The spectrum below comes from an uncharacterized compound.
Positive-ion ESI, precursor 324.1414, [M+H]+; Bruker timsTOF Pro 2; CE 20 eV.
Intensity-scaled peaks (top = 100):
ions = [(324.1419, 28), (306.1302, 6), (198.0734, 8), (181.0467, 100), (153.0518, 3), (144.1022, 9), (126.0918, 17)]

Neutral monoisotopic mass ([M+H]+): 324.1414 - 1.0073 = 323.1341 Da
Elemental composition C17H19F2NO3 (+2.5 ppm, RDBE 8), picked from 36 formulas within 10 ppm.
Given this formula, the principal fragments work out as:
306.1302 C17H18F2NO2+, loss of water (H2O)
198.0734 C10H10F2NO+, loss of C7H10O2
181.0467 C10H7F2O+, loss of C7H13NO2
153.0518 C9H7F2+, loss of C8H13NO3
144.1022 C7H14NO2+, loss of C10H6F2O
126.0918 C7H12NO+, loss of C10H8F2O2
What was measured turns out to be C1(C(=O)O)CCC(NC(=O)C2CC2c2c(F)cccc2F)CC1, i.e. C17H19F2NO3.
